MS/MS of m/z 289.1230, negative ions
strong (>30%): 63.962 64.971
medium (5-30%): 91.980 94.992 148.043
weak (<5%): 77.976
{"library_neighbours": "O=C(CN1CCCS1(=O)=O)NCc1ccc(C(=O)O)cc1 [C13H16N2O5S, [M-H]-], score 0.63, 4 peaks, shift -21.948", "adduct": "[M-H]-", "candidate_formulas": "C12H22N2O4S (+0.9 ppm), C15H21F3S (-4.6 ppm), C8H21F2N4O3P (-5.7 ppm), C12H22F4OS (-8.5 ppm), C14H20F2O4 (-9.3 ppm); 28 CHNOPSFCl formulas within 10 ppm", "formula": "C12H22N2O4S", "fragments": "148.043 C5H10NO2S-, 94.992 H3N2O2S-, 91.980 CH2NO2S-, 64.971 HO2S-, 63.962 O2S-", "smiles": "CC1CN(S(=O)(=O)N2CCCC2C)CCC1C(=O)O", "instrument": "Bruker timsTOF Pro 2", "collision_energy": "60 eV", "ccs": "167.3"}
